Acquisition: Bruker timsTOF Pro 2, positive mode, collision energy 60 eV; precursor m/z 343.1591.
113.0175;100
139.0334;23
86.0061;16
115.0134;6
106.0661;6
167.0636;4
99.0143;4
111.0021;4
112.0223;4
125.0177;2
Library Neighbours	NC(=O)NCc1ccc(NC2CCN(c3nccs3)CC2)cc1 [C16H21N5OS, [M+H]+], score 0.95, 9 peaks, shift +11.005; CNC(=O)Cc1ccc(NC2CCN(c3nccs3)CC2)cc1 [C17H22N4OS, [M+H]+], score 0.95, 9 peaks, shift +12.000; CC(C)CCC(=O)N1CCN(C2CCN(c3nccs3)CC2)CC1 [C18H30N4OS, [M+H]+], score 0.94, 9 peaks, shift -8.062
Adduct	[M+H]+
Formula	C18H22N4OS
Groups	lactam, secondary amine, benzene ring, piperidine, thiazole
Smiles	C1(NC2CCN(c3nccs3)CC2)CCN(c2ccccc2)C1=O
Name	1-phenyl-3-{[1-(1,3-thiazol-2-yl)piperidin-4-yl]amino}pyrrolidin-2-one
